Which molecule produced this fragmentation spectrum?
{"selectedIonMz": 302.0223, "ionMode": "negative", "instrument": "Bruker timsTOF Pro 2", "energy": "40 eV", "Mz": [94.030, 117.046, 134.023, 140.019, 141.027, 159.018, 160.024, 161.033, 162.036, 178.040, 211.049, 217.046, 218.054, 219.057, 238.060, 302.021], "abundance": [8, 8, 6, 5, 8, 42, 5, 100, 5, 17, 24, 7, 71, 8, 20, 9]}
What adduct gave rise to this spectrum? [M-H]-
What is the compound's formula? C11H8F3N3O2S
Compute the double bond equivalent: 8
SMILES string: c1cncc(S(=O)(=O)Nc2cc(C(F)(F)F)ccn2)c1
